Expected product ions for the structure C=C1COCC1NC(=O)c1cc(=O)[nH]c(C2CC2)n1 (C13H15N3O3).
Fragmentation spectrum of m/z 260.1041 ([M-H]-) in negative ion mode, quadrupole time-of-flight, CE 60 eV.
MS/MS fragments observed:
strong (>30%): 66.036 [C4H4N-]
medium (5-30%): 66.001 [C3NO-] 91.031 [C5H3N2-] 133.040 [C7H5N2O-] 134.049 [C7H6N2O-] 135.057 [C7H7N2O-]
weak (<5%): 107.025 [C5H3N2O-] 117.046 [C7H5N2-]
